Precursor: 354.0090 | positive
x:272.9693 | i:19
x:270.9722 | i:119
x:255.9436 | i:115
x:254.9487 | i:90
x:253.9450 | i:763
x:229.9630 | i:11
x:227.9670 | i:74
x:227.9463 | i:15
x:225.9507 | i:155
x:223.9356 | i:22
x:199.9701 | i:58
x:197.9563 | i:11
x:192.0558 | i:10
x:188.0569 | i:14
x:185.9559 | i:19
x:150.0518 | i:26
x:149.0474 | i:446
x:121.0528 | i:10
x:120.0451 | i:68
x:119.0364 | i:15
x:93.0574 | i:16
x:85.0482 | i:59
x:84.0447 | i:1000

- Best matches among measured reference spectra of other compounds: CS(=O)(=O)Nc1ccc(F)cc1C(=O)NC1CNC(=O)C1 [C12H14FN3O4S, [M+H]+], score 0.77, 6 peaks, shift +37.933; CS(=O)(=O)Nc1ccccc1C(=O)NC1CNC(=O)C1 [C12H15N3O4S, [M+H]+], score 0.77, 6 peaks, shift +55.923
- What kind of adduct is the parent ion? [M+H]+
- Predicted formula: C13H12BrN3O4
- Which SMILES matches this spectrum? O=C1CC(NC(=O)c2cc3c(cc2Br)NC(=O)CO3)CN1
- Instrument: Bruker timsTOF Pro 2
- CE: 40 eV
- CCS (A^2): 176.9
